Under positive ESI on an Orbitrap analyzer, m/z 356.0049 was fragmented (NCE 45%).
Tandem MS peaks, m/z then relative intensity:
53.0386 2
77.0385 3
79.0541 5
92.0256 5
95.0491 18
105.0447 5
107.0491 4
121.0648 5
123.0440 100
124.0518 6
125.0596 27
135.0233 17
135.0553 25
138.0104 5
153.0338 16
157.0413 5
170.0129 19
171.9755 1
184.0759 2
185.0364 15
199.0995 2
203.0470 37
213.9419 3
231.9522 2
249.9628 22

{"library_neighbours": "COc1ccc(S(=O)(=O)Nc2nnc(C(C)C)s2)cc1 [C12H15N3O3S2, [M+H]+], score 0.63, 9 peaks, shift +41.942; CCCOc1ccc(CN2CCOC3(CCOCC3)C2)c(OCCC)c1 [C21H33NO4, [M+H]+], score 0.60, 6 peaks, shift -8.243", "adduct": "[M+H]+", "formula": "C14H15BrNO3P", "diagnostic_ions": "77.0385 = phenyl", "rdbe": "8", "smiles": "COc1ccc(OP(C)(=O)Nc2cccc(Br)c2)cc1"}
